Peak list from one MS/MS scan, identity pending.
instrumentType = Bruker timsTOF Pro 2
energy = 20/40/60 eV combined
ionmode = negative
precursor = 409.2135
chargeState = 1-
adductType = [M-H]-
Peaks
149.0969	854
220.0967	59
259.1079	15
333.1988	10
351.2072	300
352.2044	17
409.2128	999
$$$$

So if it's [M-H]-, the molecule itself is 409.2135 + 1.0073 = 410.2208 Da.
At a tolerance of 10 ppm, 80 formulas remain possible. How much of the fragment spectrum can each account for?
C24H30N2O4 +0.5 ppm, 100%
C17H30N8O2S -1.1 ppm, 100%
C14H28F2N8O4 +1.5 ppm, 100%
C21H31FN2O5 -2.3 ppm, 100%
C19H31ClN6O2 +2.6 ppm, 100%
Tie-break: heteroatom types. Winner C24H30N2O4 (+0.5 ppm, RDBE 11); runner-up C17H30N8O2S needs more element kinds.
Reading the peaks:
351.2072 C22H27N2O2-, loss of C2H2O2
149.0969 C10H13O-, loss of C14H16N2O3
Candidate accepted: Cc1ccc(C(C)C)c(OCC(=O)Nc2cccc(C(=O)N3CCCC(O)C3)c2)c1, C24H30N2O4.
